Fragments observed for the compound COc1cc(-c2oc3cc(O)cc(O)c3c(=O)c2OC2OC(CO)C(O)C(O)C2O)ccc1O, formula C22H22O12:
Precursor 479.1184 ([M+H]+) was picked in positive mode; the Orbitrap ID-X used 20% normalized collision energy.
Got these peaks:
- tall (30-100%): 317.065 [C16H13O7+]
- medium (5-30%): 85.028 [C4H5O2+]; 145.049 [C6H9O4+]
- short (0-5%): 97.028 [C5H5O2+]
